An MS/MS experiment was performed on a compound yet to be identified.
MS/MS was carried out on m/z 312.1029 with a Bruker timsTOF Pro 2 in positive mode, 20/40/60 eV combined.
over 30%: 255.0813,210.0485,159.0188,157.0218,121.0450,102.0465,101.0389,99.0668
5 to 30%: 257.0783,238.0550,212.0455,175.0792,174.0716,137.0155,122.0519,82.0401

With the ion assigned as [M+H]+, the free molecule has mass 312.1029 - 1.0073 = 311.0956.
Taking C13H15ClFN5O from the 47 candidates at 10 ppm (+2.3 ppm error, RDBE 8).
Sub-formulas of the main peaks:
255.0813 C11H13ClFN4+, loss of C2H3NO
157.0218 C8H7ClF+, loss of C5H9N5O
121.0450 C8H6F+, loss of C5H10ClN5O
101.0389 C8H5+, loss of C5H11ClFN5O
99.0668 C3H7N4+, loss of C10H9ClFNO
The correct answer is 1-({1-[1-(3-chloro-2-fluorophenyl)ethyl]-1H-1,2,3-triazol-4-yl}methyl)-3-methylurea, C13H15ClFN5O, SMILES CNC(=O)NCc1cn(C(C)c2cccc(Cl)c2F)nn1.
